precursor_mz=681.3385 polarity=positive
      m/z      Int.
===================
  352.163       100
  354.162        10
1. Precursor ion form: [2M+Na]+
2. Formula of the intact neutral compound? C18H23N3O3
3. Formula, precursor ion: C36H46N6NaO6+
4. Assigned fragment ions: 352.163 C18H23N3NaO3+
5. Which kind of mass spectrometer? Bruker timsTOF Pro 2
6. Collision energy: 20 eV
7. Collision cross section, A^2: 251.2
